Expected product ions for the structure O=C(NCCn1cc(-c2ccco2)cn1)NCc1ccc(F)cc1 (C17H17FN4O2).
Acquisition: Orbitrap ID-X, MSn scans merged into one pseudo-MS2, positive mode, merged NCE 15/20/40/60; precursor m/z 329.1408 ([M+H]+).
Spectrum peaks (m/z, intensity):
42.0338 [9] 44.0494 [47] 70.0286 [19] 79.0541 [7] 80.0493 [7] 83.0290 [5] 106.0650 [14] 109.0446 [69] 126.0710 [9] 133.0758 [7] 135.0551 [11] 161.0708 [11] 178.0972 [83] 195.0926 [17] 204.0765 [100] 329.1406 [12]
